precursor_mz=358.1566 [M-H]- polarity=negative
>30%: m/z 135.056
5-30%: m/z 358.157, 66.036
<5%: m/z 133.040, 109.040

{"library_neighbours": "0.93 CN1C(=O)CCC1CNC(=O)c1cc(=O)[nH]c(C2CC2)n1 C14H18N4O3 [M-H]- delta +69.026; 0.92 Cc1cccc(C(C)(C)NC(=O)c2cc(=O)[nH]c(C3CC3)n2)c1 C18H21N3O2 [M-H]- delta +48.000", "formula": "C22H21N3O2", "fragments": "135.056 C7H7N2O-; 133.040 C7H5N2O-", "name": "2-cyclopropyl-N-({3'-methyl-[1,1'-biphenyl]-3-yl}methyl)-6-oxo-1,6-dihydropyrimidine-4-carboxamide", "smiles": "Cc1cccc(-c2cccc(CNC(=O)c3cc(=O)[nH]c(C4CC4)n3)c2)c1", "instrument": "Bruker timsTOF Pro 2", "collision_energy": "40 eV", "ccs": "198.8"}
